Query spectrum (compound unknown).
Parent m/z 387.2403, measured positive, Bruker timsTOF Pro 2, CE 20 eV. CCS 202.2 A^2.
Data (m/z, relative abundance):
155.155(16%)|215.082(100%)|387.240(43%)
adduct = [M+H]+
neutral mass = 386.2318
fragments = 215.082 C12H11N2O2+, 155.155 C9H19N2+
formula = C21H30N4O3
rdbe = 9
smiles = COc1ccccc1-n1ncc(C(=O)N2CCN(CC(C)(C)O)CC2C)c1C
